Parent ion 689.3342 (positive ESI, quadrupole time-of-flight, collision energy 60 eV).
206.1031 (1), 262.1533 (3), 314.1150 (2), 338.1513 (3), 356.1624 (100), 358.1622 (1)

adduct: [2M+Na]+
formula: C14H27N3O4S
fragments: 262.1533 C12H21N3NaO2+
rdbe: 3
smiles: CC(=O)N1CCCC1C(=O)NCCCN(C(C)C)S(C)(=O)=O
